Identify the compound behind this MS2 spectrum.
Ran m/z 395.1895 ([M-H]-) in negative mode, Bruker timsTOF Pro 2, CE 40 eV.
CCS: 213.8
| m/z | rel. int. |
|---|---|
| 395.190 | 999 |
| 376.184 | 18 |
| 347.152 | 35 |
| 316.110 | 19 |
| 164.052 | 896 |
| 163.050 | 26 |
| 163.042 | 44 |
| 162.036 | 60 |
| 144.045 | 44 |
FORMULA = C22H25FN4O2
SMILES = Cc1cc(NC(=O)c2cc3c(cc2F)NC(=O)CC3)cc(N2CCN(C)CC2)c1
NAME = 7-fluoro-N-[3-methyl-5-(4-methylpiperazin-1-yl)phenyl]-2-oxo-1,2,3,4-tetrahydroquinoline-6-carboxamide
